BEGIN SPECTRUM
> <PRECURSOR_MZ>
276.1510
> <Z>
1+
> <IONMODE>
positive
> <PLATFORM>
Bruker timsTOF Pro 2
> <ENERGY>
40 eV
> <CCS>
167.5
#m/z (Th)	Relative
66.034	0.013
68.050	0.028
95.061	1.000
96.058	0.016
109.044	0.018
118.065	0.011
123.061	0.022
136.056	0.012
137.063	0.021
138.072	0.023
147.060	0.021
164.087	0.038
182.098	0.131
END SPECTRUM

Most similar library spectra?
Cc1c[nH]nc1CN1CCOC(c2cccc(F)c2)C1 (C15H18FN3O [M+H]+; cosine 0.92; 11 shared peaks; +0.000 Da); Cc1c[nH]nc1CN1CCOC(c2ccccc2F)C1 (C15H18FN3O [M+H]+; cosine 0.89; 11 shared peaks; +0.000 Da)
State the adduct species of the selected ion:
[M+H]+
So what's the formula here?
C15H18FN3O
Best-matching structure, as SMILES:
c1(C2CN(Cc3c[nH]nc3C)CCO2)cccc(F)c1
